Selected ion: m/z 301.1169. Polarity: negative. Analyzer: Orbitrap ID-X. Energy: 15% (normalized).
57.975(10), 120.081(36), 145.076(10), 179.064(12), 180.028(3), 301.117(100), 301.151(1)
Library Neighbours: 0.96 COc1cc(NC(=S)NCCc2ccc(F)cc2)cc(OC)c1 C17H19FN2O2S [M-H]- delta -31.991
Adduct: [M-H]-
Candidate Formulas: C9H23N2O7P (-0.4 ppm), C7H17F3N8S (-2.4 ppm), C16H21ClF2O (-2.4 ppm), C17H19FN2S (-3.7 ppm); 20 CHNOPSFCl formulas within 5 ppm
Formula: C17H19FN2S
Fragments: 179.064 C9H11N2S-, 120.081 C8H10N-, 57.975 CNS-
Smiles: Cc1ccc(C)c(NC(=S)NCCc2ccc(F)cc2)c1
